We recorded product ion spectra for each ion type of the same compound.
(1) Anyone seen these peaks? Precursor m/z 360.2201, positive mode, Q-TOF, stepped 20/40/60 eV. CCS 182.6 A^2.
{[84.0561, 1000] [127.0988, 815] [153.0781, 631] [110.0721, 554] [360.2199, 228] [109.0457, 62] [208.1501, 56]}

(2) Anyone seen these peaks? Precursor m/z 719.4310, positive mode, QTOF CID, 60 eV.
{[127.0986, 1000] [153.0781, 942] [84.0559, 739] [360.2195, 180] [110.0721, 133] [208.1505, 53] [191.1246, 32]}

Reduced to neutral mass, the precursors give 359.2128 from 360.2201 as [M+H]+; 359.2119 from 719.4310 as [2M+H]+.
FORMULA	C19H26FN5O
FRAGMENTS	from the [M+H]+ precursor, 208.1501 C13H19FN+; 153.0781 C6H9N4O+; 127.0988 C5H11N4+; 109.0457 C7H6F+; 84.0561 C3H6N3+
SMILES	CC(NC(=O)NCC1(c2cccc(F)c2)CCCCC1)c1nncn1C
